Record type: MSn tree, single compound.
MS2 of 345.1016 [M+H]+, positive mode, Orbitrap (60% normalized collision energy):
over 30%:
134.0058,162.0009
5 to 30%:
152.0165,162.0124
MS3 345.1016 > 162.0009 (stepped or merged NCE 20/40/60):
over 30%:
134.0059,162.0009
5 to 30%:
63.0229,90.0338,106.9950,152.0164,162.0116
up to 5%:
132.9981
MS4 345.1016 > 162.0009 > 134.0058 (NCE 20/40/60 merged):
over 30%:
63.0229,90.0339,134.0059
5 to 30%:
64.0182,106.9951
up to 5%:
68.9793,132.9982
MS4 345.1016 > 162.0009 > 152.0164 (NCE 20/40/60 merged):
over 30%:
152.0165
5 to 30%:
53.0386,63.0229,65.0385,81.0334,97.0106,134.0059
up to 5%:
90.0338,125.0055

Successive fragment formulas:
C16H17N4O3S+ -(C8H13N3O2)-> C8H4NOS+ -(CO)-> C7H4NS+
What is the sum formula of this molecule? C16H16N4O3S. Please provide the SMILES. CN1C(=O)NC2(CCN(C(=O)c3ccc4ncsc4c3)CC2)C1=O.
